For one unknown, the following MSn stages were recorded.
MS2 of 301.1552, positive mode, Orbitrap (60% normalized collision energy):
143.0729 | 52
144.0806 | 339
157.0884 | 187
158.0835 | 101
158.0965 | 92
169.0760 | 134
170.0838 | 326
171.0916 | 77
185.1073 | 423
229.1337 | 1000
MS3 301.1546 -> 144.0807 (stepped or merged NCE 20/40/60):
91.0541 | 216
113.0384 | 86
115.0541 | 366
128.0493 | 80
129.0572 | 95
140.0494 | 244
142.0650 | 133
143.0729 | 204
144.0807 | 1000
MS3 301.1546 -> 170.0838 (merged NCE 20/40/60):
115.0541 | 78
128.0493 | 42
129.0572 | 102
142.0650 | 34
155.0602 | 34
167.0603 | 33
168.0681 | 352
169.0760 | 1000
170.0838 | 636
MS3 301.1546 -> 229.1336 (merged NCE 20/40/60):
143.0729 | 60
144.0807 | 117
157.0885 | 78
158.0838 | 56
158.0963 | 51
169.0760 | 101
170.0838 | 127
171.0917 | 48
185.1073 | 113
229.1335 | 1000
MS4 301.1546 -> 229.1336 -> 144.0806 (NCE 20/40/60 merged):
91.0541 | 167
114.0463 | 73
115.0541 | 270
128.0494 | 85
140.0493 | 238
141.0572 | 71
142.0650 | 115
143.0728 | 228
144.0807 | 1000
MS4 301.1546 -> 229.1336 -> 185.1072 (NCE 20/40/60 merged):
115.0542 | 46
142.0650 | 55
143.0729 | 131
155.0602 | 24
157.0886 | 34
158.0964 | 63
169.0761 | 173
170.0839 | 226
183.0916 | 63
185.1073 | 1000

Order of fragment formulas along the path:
C17H21N2O3+ -(C7H11NO3)-> C10H10N+
C17H21N2O3+ -(C6H11O3)-> C11H10N2+
C17H21N2O3+ -(C3H4O2)-> C14H17N2O+ -(C4H7NO)-> C10H10N+
C17H21N2O3+ -(C3H4O2)-> C14H17N2O+ -(C2H4O)-> C12H13N2+
Adduct	[M+H]+
Formula	C17H20N2O3
Smiles	CCOC(=O)c1cnc2ccc(C)cc2c1N1CCOCC1
